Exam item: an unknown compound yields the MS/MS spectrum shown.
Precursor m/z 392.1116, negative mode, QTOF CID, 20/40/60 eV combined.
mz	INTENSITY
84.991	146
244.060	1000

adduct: [M-H]-
neutral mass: 393.1188
precursor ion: C20H17F3NO4-
fragments: 244.060 C11H9F3NO2-; 84.991 CF3O-
formula: C20H18F3NO4
rdbe: 11
groups: carboxylic acid, amide, benzene ring, trifluoromethyl
smiles: O=C(O)C(CNC(=O)C1CC1c1ccccc1OC(F)(F)F)c1ccccc1
